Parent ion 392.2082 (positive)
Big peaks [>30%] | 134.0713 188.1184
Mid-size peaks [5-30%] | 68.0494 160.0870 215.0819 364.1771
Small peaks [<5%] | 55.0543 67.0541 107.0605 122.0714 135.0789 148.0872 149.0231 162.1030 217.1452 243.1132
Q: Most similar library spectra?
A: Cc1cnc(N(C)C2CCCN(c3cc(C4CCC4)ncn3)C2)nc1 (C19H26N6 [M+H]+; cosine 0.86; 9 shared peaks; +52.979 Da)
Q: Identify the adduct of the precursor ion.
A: [M+H]+
Q: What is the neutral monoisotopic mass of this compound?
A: 391.2008
Q: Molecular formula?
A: C22H25N5O2
Q: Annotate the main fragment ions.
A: 364.1771 C20H22N5O2+; 243.1132 C14H15N2O2+; 215.0819 C12H11N2O2+; 188.1184 C11H14N3+; 160.0870 C9H10N3+; 134.0713 C7H8N3+; 68.0494 C4H6N+
Q: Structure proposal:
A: O=C1CN(C2CCN(c3cc(C4CCC4)ncn3)CC2)C(=O)N1c1ccccc1
Q: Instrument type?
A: Orbitrap ID-X
Q: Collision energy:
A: NCE 60%
